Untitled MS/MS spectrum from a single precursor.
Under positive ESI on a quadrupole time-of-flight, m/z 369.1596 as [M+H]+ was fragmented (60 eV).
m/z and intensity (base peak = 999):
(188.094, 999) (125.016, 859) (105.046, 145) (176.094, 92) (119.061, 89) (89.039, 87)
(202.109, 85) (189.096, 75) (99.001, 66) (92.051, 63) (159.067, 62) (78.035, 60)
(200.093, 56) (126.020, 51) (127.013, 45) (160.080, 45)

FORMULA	C19H21ClN6
SMILES	Cn1c(-c2ccccn2)nnc1N1CCN(Cc2cccc(Cl)c2)CC1
NAME	1-[(3-chlorophenyl)methyl]-4-[4-methyl-5-(pyridin-2-yl)-4H-1,2,4-triazol-3-yl]piperazine
